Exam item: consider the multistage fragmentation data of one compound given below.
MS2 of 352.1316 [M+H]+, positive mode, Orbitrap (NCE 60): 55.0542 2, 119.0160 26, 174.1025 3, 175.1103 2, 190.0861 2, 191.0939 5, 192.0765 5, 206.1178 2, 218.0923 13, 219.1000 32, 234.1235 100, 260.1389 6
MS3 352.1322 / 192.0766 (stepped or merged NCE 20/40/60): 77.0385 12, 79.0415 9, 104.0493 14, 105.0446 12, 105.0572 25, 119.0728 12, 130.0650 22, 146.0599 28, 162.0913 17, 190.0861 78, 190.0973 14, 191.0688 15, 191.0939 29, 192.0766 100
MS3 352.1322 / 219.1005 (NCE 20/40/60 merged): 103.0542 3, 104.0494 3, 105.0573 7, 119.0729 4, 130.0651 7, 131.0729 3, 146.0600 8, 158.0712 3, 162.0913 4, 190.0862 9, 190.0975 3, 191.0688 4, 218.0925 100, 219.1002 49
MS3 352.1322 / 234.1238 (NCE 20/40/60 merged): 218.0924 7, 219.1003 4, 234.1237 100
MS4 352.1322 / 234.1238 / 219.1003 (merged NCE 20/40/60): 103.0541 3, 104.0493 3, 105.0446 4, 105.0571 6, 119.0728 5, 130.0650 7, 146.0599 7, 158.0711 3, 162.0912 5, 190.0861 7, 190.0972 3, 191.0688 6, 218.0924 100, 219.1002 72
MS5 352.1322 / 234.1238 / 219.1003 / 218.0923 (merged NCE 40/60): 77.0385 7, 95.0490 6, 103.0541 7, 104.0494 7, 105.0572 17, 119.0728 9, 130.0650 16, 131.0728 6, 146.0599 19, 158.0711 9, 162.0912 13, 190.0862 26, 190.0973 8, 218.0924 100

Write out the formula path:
C16H22N3O4S+, minus C7H12O2S gives C9H10N3O2+
C16H22N3O4S+, minus C4H6O2S gives C12H16N3O2+, minus CH3 gives C11H13N3O2+, minus H gives C11H12N3O2+
FORMULA	C16H21N3O4S
SMILES	COC(=O)c1cc(C(C)C)nc2c1c(C)nn2C1CCS(=O)(=O)C1
